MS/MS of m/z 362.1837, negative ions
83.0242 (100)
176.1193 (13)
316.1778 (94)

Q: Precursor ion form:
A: [M+HCOO]-
Q: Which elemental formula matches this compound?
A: C16H23N5O2
Q: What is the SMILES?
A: Cc1nc(C2(NC(=O)c3n[nH]c(C)c3C)CCCCCC2)no1
Q: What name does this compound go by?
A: 4,5-dimethyl-N-[1-(5-methyl-1,2,4-oxadiazol-3-yl)cycloheptyl]-1H-pyrazole-3-carboxamide
Q: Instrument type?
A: Bruker timsTOF Pro 2
Q: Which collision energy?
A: 20/40/60 eV combined
Q: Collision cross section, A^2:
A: 259.2
